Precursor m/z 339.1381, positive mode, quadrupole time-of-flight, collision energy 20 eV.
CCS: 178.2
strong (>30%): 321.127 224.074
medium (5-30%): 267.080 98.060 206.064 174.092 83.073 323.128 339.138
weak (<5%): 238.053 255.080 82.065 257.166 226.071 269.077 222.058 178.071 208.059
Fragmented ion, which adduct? [M+H]+. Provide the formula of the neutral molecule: C16H22N2O4S. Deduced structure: O=C(Nc1cccc(S(=O)(=O)N2CCCC(O)C2)c1)C1CCC1.
